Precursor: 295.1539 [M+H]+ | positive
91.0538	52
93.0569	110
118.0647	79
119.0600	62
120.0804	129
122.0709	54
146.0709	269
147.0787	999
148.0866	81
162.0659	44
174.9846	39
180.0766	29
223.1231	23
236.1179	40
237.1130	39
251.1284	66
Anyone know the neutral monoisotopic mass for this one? 294.1481
Candidate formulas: C16H22O5 (-0.3 ppm), C11H23ClN4O3 (+2.6 ppm), C9H22N6O3S (-2.7 ppm), C17H18N4O (-4.9 ppm); 13 CHNOPSFCl formulas within 5 ppm
Which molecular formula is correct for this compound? C17H18N4O
Major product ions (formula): 147.0787 C8H9N3+; 146.0709 C8H8N3+; 120.0804 C8H10N+
Any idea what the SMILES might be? Cc1cccc(N(C)C(=O)c2cc(C)nc3n[nH]c(C)c23)c1
Instrument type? Orbitrap ID-X
Collision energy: NCE 60%
